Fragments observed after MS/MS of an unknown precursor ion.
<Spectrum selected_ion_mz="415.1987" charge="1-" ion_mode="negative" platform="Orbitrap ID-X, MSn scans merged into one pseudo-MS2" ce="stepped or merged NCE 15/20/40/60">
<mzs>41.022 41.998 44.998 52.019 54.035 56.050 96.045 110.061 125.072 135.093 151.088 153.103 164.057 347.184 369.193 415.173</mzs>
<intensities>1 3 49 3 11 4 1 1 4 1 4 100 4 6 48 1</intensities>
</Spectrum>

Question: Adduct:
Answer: [M+HCOO]-
Question: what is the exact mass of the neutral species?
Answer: 370.2005
Question: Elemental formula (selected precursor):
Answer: C21H27N4O5-
Question: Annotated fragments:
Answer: 369.193 C20H25N4O3-; 153.103 C8H13N2O-; 125.072 C6H9N2O-; 56.050 C3H6N-; 54.035 C3H4N-
Question: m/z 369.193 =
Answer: C20H25N4O3-
Question: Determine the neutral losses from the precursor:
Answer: CH2O2 (formic acid from the adduct) to 369.193
Question: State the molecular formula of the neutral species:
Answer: C20H26N4O3
Question: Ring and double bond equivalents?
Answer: 10
Question: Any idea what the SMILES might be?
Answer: C1CC(C(=O)NC2CC2)N(C(=O)NCc2ccc(N3CCCC3=O)cc2)C1
